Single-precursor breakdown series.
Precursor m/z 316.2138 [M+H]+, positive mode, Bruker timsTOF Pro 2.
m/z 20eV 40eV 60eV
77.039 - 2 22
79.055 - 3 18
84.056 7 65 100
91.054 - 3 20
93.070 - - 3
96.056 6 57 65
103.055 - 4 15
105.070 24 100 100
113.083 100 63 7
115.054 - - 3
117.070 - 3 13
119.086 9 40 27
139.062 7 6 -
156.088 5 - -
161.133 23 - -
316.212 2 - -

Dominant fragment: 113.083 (C4H9N4+) at low energy, 105.070 (C8H9+) at high energy.
Fragments	161.133 C12H17+; 113.083 C4H9N4+; 105.070 C8H9+; 103.055 C8H7+; 96.056 C4H6N3+; 91.054 C7H7+; 84.056 C3H6N3+; 79.055 C6H7+
Formula	C17H25N5O
Smiles	CC(C)(C)C(NC(=O)NCc1ncnn1C)c1ccccc1C
